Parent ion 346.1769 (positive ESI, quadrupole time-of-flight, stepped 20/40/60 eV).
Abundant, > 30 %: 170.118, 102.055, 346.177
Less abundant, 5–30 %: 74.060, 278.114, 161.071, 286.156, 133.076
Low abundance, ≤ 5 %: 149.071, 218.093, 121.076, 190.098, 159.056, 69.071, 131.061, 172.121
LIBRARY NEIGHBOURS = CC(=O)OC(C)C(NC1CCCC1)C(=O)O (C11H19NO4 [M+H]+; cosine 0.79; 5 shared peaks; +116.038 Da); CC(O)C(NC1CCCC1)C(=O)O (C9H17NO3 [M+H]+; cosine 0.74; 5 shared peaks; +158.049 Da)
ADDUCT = [M+H]+
FORMULA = C18H23N3O4
RDBE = 9
GROUPS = ester, amide, lactam, methoxy, tertiary amine, benzene ring
SMILES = COC(=O)CN(CC(=O)N1CC(=O)Nc2ccccc21)C1CCCC1
